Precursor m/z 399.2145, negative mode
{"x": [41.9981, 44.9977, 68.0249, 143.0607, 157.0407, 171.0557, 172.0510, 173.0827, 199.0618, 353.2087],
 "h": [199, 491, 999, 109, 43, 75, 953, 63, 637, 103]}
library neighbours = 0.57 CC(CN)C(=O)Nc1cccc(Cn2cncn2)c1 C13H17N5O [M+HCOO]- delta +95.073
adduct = [M+HCOO]-
formula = C19H26N6O
fragments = 353.2087 C19H25N6O-; 199.0618 C10H7N4O-; 173.0827 C9H9N4-; 143.0607 C9H7N2-; 68.0249 C2H2N3-; 41.9981 CNO-
neutral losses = CH2O2 (formic acid from the adduct) to 353.2087
diagnostic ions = 41.9981 = cyanate
groups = tertiary amine, urea, benzene ring, piperidine, pyrrolidine
smiles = O=C(Nc1cccc(Cn2cncn2)c1)N1CCCC(N2CCCC2)C1
instrument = Orbitrap ID-X
collision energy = NCE 60
